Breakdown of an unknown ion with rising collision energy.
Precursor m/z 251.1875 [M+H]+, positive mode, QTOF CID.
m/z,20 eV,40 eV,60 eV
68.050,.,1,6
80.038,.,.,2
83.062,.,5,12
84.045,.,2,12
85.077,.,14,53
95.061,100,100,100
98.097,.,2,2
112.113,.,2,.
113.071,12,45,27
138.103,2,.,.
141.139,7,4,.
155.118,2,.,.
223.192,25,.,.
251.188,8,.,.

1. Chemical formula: C13H22N4O
2. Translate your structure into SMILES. CC(C)CC1C(=O)NCCN1Cc1ccnn1C
